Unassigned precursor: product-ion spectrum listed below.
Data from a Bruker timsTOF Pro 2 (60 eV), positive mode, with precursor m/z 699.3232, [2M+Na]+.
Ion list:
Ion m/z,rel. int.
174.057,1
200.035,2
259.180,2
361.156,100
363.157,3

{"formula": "C17H26N2O3S", "smiles": "CC(CCS(C)(=O)=O)NC(=O)NCC1(C)Cc2ccccc2C1", "name": "3-(4-methanesulfonylbutan-2-yl)-1-[(2-methyl-2,3-dihydro-1H-inden-2-yl)methyl]urea"}
